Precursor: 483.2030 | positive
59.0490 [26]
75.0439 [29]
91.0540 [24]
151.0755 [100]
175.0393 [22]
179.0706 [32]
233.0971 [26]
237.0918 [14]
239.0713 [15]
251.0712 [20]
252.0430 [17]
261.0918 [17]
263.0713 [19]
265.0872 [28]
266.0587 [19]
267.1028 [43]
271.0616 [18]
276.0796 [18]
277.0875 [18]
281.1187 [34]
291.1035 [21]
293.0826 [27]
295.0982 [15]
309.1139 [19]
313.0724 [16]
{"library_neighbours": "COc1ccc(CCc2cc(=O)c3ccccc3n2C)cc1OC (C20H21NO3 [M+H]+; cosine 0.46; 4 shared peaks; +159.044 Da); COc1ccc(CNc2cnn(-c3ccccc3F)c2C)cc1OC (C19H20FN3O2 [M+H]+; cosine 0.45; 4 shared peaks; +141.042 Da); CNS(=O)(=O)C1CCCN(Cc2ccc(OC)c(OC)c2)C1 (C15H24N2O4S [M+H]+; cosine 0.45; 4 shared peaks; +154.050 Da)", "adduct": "[M+H]+", "candidate_formulas": "C18H30ClF3N8S (+0.5 ppm), C27H30O8 (+3.4 ppm), C21H23FN10O3 (+3.9 ppm); 146 CHNOPSFCl formulas within 5 ppm", "formula": "C27H30O8", "precursor_ion": "C27H31O8+", "fragments": "281.1187 C18H17O3+; 267.1028 C17H15O3+; 265.0872 C17H13O3+; 179.0706 C10H11O3+; 151.0755 C9H11O2+", "diagnostic_ions": "91.0540 = benzyl/tropylium", "class": "Tannins / Hydrolyzable tannins", "np_class": "Shikimates and Phenylpropanoids / Lignans", "name": "Heteroclitin D", "smiles": "CC=C(C)C(=O)OC1c2cc3c(c4c2C2(CO4)C(=O)C(OC)=C(OC)C=C2CC(C)C1C)OCO3", "main_genus": "Kadsura", "instrument": "Orbitrap ID-X", "collision_energy": "NCE 60%"}
